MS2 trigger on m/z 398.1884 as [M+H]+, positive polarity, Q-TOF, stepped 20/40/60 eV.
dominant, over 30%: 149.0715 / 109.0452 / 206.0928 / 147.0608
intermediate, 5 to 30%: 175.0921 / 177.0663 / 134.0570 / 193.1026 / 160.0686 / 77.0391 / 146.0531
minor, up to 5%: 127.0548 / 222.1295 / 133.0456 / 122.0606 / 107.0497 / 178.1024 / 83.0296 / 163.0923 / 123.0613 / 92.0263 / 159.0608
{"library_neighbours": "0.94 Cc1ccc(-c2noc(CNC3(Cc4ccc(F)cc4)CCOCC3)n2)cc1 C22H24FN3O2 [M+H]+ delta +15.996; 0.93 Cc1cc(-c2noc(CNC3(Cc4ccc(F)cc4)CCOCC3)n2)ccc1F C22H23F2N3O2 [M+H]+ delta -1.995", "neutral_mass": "397.1802", "candidate_formulas": "C15H30ClFN5O2P (+0.4 ppm), C22H24FN3O3 (+2.4 ppm), C12H25ClF5N7 (+7.8 ppm); 85 CHNOPSFCl formulas within 10 ppm", "formula": "C22H24FN3O3", "fragments": "206.0928 C10H12N3O2+, 177.0663 C9H9N2O2+, 175.0921 C12H12F+, 147.0608 C10H8F+, 109.0452 C7H6F+", "smiles": "COc1ccc(-c2noc(CNC3(Cc4ccc(F)cc4)CCOCC3)n2)cc1"}
